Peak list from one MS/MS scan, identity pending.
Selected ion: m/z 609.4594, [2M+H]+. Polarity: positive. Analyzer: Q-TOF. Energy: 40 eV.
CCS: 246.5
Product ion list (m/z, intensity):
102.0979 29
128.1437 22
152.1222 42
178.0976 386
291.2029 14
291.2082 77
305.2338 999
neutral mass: 304.2263
precursor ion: C34H57N8O2+
fragments: 305.2338 C17H29N4O+, 178.0976 C9H12N3O+
formula: C17H28N4O
rdbe: 6
groups: urea, piperidine, pyrazole
smiles: CC1CCCCC1CNC(=O)N1CCC(c2ccn[nH]2)CC1
name: N-[(2-methylcyclohexyl)methyl]-4-(1H-pyrazol-5-yl)piperidine-1-carboxamide
